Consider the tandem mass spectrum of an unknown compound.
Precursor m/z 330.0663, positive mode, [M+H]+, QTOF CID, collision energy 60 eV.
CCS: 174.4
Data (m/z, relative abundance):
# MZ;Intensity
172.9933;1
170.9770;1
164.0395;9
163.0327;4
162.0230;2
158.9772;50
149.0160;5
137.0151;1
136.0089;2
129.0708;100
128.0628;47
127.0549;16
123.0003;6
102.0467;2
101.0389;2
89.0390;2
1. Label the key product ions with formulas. 164.0395 C10H9Cl+; 158.9772 C7H5Cl2+; 129.0708 C10H9+; 128.0628 C10H8+; 127.0549 C10H7+
2. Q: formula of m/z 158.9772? C7H5Cl2+
3. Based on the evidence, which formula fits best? C15H17Cl2NO3
4. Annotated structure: O=C(NCC1CC1c1ccc(Cl)cc1Cl)C1(O)CCOC1
